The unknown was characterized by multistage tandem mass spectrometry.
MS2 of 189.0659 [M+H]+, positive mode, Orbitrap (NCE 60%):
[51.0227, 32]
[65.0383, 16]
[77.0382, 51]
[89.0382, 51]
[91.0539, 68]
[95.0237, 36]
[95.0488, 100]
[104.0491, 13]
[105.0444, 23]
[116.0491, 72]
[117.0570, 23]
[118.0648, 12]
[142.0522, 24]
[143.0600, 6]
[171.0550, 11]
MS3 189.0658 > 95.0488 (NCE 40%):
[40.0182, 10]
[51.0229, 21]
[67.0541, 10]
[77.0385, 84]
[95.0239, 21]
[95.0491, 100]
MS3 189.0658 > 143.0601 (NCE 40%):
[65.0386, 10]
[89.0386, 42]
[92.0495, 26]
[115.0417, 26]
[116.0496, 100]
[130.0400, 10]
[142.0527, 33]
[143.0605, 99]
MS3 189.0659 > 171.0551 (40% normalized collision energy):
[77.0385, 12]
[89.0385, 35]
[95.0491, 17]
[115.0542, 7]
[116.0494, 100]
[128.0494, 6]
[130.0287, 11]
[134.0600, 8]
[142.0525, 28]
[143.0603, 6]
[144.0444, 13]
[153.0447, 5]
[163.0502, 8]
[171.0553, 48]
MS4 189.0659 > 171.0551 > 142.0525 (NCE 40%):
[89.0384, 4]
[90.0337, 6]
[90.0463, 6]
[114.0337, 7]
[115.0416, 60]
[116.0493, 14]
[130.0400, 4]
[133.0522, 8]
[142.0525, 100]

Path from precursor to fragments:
C10H9N2O2+ -(CH2O2)-> C9H7N2+
C10H9N2O2+ -(H2O)-> C10H7N2O+ -(CHO)-> C9H6N2+
Provide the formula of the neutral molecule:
C10H8N2O2
Predicted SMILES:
O=C(O)c1ccnn1-c1ccccc1
Which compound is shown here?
1-phenyl-1H-pyrazole-5-carboxylic acid
